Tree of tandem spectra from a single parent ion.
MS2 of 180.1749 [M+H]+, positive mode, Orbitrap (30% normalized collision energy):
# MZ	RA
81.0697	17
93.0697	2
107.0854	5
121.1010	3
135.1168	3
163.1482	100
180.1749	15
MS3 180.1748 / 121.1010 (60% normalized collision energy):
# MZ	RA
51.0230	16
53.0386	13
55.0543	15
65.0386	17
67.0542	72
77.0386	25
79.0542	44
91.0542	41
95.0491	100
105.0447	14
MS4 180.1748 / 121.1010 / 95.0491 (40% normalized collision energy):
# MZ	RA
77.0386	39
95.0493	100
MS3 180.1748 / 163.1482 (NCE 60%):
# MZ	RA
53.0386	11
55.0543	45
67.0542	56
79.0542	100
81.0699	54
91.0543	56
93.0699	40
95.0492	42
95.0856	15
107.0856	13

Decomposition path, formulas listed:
C12H22N+, minus C3H9N gives C9H13+
C12H22N+, minus H3N gives C12H19+
Question: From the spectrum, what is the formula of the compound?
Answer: C12H21N
Question: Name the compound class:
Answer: Organic nitrogen compounds > Organonitrogen compounds > Amines
Question: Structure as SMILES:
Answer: CC(N)C12CC3CC(CC(C3)C1)C2
Question: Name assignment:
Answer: rimantadine
